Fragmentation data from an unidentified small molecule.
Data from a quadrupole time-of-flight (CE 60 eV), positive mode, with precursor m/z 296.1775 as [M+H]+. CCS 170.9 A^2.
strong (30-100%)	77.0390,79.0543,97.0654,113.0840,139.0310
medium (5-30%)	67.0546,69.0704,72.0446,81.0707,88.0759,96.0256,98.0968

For [M+H]+ the neutral molecule weighs 296.1775 - 1.0073 = 295.1702.
Mass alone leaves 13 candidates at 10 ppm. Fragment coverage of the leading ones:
C17H26ClNO -0.2 ppm, 77%
C16H26NO2P +0.4 ppm, 98%
C15H22FN3O2 +2.1 ppm, 98%
C18H21N3O +6.0 ppm, 77%
C15H22FN3O2 and C16H26NO2P tie on the fragments. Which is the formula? C15H22FN3O2 (+2.1 ppm, RDBE 6).
Assign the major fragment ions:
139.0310 C6H4FN2O+, loss of C9H19NO
113.0840 C6H11NO+, loss of C9H12FN2O
97.0654 C6H9O+, loss of C9H14FN3O
79.0543 C6H7+, loss of C9H16FN3O2
69.0704 C5H9+, loss of C10H14FN3O2
Fragment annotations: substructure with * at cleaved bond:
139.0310 *C(=O)Nc1ccncc1F
113.0840 *N(*)CC1CCCCO1
97.0654 *CC1CCCCO1
The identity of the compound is CCCN(CC1CCCCO1)C(=O)Nc1ccncc1F, formula C15H22FN3O2.
